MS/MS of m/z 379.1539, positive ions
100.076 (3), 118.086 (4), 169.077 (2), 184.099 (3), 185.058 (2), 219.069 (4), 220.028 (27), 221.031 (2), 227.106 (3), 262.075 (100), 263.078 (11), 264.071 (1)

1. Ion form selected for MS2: [M+H]+
2. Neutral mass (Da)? 378.1459
3. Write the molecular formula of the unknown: C18H23ClN4O3
4. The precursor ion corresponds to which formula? C18H24ClN4O3+
5. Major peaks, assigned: 262.075 C13H13ClN3O+; 220.028 C10H7ClN3O+; 219.069 C12H12ClN2+; 118.086 C5H12NO2+; 100.076 C5H10NO+
6. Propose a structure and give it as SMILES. CC(C)c1c(NC(=O)N2CC(O)CC2CO)cnn1-c1ccccc1Cl
7. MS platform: Bruker timsTOF Pro 2
8. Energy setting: 40 eV
9. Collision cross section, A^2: 190.7
